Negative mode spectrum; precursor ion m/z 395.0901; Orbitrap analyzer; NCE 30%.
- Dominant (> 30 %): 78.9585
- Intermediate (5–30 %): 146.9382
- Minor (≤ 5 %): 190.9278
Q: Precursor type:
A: [M-H]-
Q: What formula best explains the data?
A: C18H21O8P
Q: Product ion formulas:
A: 78.9585 O3P-
Q: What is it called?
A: Fosbretabulin
Q: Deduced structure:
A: COc1ccc(C=Cc2cc(OC)c(OC)c(OC)c2)cc1OP(=O)(O)O
